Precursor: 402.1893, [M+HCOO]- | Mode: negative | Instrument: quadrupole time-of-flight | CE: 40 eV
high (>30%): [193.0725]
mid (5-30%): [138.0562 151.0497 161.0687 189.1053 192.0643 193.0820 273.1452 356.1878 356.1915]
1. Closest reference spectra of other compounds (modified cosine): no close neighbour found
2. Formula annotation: C17H23N7O2
3. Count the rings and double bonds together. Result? 10
4. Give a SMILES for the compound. C(=O)(NCc1cnnn1C)C1CC(=O)N(C2CC2)C1c1cnn(C)c1C
